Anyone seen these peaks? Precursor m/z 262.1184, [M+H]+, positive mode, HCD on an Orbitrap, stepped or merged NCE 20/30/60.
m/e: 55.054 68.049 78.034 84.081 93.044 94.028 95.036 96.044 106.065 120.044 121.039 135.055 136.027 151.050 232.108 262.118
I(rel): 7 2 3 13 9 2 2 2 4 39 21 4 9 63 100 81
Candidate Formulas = C11H17F2N3S (0.0 ppm), C13H15N3O3 (-0.8 ppm), C9H19F3NO2P (+2.2 ppm), C8H16ClN7O (+2.4 ppm), C8H18F3N3OS (-4.4 ppm); 8 CHNOPSFCl formulas within 5 ppm
Formula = C13H15N3O3
Fragments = 232.108 C12H14N3O2+; 151.050 C7H7N2O2+; 120.044 C7H6NO+
Groups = methoxy; pyridine
Smiles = C1(CC)(c2nc(-c3ccncc3OC)no2)COC1
